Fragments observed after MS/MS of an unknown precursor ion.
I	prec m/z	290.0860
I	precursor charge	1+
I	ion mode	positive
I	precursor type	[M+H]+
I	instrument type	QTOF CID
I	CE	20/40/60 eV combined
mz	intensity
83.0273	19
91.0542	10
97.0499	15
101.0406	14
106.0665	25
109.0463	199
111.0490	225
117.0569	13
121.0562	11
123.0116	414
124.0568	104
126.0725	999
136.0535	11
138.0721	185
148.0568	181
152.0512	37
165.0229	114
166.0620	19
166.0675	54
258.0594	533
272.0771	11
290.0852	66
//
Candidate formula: C12H16FNO4S
Suggested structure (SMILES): COCCS(=O)(=O)CC(=O)Nc1cc(F)ccc1C
